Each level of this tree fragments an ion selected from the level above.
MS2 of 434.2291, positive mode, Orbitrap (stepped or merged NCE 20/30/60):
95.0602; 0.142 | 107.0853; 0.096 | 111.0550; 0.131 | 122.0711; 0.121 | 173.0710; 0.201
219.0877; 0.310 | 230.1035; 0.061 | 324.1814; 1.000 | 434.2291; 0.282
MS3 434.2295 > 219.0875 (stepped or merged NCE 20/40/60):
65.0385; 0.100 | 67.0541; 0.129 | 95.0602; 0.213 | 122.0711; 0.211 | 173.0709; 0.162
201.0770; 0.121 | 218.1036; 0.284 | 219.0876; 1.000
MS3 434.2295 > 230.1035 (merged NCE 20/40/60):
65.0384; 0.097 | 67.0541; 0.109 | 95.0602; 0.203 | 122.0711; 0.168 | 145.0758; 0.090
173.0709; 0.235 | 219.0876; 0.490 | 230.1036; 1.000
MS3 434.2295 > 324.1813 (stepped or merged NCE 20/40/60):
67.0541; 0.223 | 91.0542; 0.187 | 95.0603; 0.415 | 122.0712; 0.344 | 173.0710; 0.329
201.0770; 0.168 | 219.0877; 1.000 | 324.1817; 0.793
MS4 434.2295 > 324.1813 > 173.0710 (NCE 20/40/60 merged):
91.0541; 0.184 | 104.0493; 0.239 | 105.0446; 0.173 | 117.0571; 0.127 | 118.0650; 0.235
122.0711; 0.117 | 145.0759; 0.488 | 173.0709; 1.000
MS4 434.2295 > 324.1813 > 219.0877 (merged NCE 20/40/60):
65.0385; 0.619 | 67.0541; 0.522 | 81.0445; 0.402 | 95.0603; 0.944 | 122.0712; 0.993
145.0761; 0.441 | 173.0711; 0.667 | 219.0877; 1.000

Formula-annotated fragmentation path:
C23H28N7O2+ -(C12H16N2O)-> C11H12N5O+
C23H28N7O2+ -(C5H6N2O)-> C18H22N5O+ -(C8H13N3)-> C10H9N2O+
ADDUCT: [M+H]+
FORMULA: C23H27N7O2
SMILES: Cc1cnc(OCC23CCCC2CN(C(=O)c2ccc(-n4nc(C)cc4C)nn2)C3)nc1
